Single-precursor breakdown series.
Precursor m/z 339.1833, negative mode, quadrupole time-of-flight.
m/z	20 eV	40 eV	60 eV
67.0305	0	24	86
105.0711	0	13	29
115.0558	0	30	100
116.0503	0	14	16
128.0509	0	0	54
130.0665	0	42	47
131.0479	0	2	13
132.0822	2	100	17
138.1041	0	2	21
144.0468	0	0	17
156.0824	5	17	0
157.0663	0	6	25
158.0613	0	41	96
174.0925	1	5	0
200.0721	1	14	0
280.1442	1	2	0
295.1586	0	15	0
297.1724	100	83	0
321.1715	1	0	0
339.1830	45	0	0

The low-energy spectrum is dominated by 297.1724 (C17H21N4O-), the high-energy spectrum by 115.0558 (C9H7-).
- Ionized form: [M-H]-
- Annotate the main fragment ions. 297.1724 C17H21N4O-, 295.1586 C17H19N4O-, 200.0721 C12H10NO2-, 158.0613 C10H8NO-, 157.0663 C11H9O-, 156.0824 C11H10N-, 144.0468 C9H6NO-, 138.1041 C7H12N3-
- So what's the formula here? C19H24N4O2
- SMILES: c1cnn(CC(C)CNC(=O)C2Cc3ccccc3CN2C(C)=O)c1
